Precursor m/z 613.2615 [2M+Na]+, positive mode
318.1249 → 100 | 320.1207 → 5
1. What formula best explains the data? C14H21N3O2S
2. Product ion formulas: 318.1249 C14H21N3NaO2S+
3. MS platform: Bruker timsTOF Pro 2
4. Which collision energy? 20 eV
5. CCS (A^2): 252.3
